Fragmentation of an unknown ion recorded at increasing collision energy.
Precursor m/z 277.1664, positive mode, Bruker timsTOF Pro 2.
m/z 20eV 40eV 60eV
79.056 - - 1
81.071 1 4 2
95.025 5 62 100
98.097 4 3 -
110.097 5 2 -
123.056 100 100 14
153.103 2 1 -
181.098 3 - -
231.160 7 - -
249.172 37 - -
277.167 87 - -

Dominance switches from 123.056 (C6H7N2O+) to 95.025 (C4H3N2O+) across the collision energy range.
Q: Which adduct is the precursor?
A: [M+H]+
Q: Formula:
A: C14H20N4O2
Q: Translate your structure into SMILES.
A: CCn1cc(C(=O)N2CC(=O)NC3CCCCC32)cn1
